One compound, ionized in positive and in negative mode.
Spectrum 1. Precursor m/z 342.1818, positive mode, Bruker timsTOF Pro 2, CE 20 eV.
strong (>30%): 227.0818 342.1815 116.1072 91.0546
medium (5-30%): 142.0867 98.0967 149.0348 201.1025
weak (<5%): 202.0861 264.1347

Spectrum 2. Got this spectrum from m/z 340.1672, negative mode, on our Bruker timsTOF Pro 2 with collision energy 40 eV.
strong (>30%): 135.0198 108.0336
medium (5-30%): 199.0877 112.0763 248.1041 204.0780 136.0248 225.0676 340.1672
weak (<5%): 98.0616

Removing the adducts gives 341.1745 from 342.1818 as [M+H]+, 341.1745 from 340.1672 as [M-H]-.
Empirical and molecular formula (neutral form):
C19H23N3O3
For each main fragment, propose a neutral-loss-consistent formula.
from the [M+H]+ precursor, 227.0818 C13H11N2O2+; 142.0867 C7H12NO2+; 116.1072 C6H14NO+; 98.0967 C6H12N+; 91.0546 C7H7+
Structure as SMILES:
c1c(NC(=O)N2CCC(C(C)O)C2)ccnc1OCc1ccccc1
